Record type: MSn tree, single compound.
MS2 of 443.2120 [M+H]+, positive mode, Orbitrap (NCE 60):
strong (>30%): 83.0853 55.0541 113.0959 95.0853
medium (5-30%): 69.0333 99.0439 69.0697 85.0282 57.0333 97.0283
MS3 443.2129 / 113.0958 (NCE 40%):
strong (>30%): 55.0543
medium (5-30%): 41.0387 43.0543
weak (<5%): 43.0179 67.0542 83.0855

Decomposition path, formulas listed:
C18H35O12+, minus C11H22O11 gives C7H13O+
{"formula": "C18H34O12", "smiles": "CC(C)C(O)(CO)CCOC1OC(COC2OCC(O)(CO)C2O)C(O)C(O)C1O"}
